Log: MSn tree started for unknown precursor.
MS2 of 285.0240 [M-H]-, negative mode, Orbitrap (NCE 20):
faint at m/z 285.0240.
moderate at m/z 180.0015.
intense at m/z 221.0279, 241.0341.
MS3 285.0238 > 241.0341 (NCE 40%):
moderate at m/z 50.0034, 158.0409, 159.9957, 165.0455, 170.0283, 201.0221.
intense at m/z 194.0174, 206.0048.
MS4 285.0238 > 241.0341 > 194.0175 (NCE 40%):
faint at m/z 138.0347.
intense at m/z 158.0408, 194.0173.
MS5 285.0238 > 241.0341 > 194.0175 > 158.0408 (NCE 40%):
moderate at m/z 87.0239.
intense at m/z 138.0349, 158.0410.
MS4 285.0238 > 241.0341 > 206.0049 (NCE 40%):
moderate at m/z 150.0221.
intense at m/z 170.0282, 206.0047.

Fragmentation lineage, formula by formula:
C12H8ClF2N2O2- -(CO2)-> C11H8ClF2N2- -(CH2FN)-> C10H6ClFN- -(ClH)-> C10H5FN-
C12H8ClF2N2O2- -(CO2)-> C11H8ClF2N2- -(CH4F)-> C10H4ClFN2-
{"formula": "C12H9ClF2N2O2", "smiles": "Cc1nn(-c2cccc(Cl)c2)c(C(F)F)c1C(=O)O"}
